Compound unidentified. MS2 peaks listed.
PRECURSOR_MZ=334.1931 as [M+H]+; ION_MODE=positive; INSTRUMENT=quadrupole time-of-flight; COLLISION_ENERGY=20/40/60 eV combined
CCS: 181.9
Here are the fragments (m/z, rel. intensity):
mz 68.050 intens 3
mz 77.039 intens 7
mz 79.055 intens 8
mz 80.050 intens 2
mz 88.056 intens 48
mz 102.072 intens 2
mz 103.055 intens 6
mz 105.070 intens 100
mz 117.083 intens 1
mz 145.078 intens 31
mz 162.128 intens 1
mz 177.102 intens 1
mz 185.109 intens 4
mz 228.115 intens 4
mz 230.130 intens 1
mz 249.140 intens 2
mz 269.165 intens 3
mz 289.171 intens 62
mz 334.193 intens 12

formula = C18H24FN3O2
smiles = C(N)(=O)C1CC(F)CN1CC(=O)N(Cc1ccc(C)cc1)C1CC1
name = (2S,4R)-1-({cyclopropyl[(4-methylphenyl)methyl]carbamoyl}methyl)-4-fluoropyrrolidine-2-carboxamide
